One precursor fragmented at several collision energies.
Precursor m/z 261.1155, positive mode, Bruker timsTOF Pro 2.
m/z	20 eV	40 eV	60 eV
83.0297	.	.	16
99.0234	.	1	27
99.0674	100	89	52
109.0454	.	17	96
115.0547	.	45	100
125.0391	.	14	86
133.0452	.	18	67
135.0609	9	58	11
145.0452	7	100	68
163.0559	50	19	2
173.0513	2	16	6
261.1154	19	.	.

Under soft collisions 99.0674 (C3H7N4+) leads; under hard collisions 115.0547 (C9H7+) leads.
{"adduct": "[M+H]+", "fragments": "163.0559 C10H8FO+, 145.0452 C10H6F+, 135.0609 C9H8F+, 133.0452 C9H6F+, 125.0391 C10H5+, 115.0547 C9H7+, 109.0454 C7H6F+, 99.0674 C3H7N4+", "formula": "C13H13FN4O", "smiles": "Cn1cnnc1NC(=O)C1CC1c1ccc(F)cc1"}
